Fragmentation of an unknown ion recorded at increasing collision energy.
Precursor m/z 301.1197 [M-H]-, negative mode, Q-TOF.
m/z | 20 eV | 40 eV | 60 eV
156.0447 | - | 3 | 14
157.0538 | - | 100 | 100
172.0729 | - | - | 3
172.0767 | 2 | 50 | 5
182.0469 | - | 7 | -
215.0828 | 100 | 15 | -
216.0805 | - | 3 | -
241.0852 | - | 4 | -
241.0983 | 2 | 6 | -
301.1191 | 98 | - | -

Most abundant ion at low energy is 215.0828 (C12H11N2O2-); at high energy it is 157.0538 (C10H7NO-).
FORMULA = C16H18N2O4
SMILES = C(C(=O)O)C(C)NC(=O)c1cc2ccc(OC)cc2nc1C
